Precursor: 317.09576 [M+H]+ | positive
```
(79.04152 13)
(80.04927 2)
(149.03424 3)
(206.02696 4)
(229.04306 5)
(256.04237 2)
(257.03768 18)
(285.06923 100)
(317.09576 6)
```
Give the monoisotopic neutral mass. 316.0882. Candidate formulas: C16H16N2O3S (+1.0 ppm), C14H21O4PS (-4.2 ppm), C10H17N6O2PS (+4.3 ppm), C10H19Cl2FN4O2 (+5.0 ppm); 34 CHNOPSFCl formulas within 5 ppm. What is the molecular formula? C16H16N2O3S. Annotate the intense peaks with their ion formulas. 285.06923 C15H13N2O2S+, 257.03768 C13H9N2O2S+, 79.04152 C5H5N+. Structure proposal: COC(=O)c1c(NC(=O)c2ccncc2)sc2c1CCCC2. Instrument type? Orbitrap ID-X, MSn scans merged into one pseudo-MS2. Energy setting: stepped or merged NCE 20/30/40/60.
